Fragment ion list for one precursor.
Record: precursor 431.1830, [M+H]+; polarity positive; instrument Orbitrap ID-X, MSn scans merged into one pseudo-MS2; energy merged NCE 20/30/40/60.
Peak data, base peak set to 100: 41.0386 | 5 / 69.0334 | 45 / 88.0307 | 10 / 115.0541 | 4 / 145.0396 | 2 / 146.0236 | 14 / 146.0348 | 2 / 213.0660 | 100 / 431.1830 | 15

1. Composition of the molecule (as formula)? C23H22N6O3
2. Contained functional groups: amide; benzene ring; pyridine
3. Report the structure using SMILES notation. O=C(c1ccc(-c2noc(C3CC3)n2)cc1)N1CCCN(c2nc3ncccc3o2)CC1
4. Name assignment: 1-[4-(5-CYCLOPROPYL-1,2,4-OXADIAZOL-3-YL)BENZOYL]-4-{[1,3]OXAZOLO[4,5-B]PYRIDIN-2-YL}-1,4-DIAZEPANE
